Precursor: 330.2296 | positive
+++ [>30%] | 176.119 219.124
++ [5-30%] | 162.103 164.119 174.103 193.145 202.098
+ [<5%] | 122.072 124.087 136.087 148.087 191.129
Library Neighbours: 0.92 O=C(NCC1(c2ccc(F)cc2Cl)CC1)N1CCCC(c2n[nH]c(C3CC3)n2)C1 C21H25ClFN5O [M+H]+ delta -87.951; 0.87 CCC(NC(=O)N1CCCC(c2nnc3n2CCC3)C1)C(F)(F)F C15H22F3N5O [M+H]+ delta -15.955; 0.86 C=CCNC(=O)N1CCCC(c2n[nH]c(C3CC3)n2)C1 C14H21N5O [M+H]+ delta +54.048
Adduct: [M+H]+
Neutral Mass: 329.2216
Formula: C18H27N5O
Groups: urea, piperidine
Smiles: O=C(NCC1CC=CCC1)N1CCCC(c2n[nH]c(C3CC3)n2)C1
Name: N-[(cyclohex-3-en-1-yl)methyl]-3-(5-cyclopropyl-1H-1,2,4-triazol-3-yl)piperidine-1-carboxamide
Instrument: Bruker timsTOF Pro 2
Collision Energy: 40 eV
Ccs: 182.5
